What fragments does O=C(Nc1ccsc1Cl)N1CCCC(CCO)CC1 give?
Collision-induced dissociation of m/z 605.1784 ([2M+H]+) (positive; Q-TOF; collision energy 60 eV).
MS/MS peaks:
67.054, 10
70.065, 11
96.080, 29
97.101, 23
106.066, 14
109.101, 65
124.077, 12
126.129, 31
140.105, 16
152.108, 100
170.117, 92
